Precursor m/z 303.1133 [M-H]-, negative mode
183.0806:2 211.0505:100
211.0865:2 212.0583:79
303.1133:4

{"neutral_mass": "304.1212", "candidate_formulas": "C19H16N2O2 (-2.0 ppm), C13H21ClF4O (-3.7 ppm), C12H16N8S (-4.2 ppm); 19 CHNOPSFCl formulas within 5 ppm", "formula": "C19H16N2O2", "fragments": "212.0583 C12H8N2O2-, 211.0505 C12H7N2O2-", "smiles": "O=C(Nc1cccnc1)c1ccc(OCc2ccccc2)cc1", "name": "4-(benzyloxy)-N-(pyridin-3-yl)benzamide", "instrument": "Orbitrap ID-X", "collision_energy": "NCE 30"}
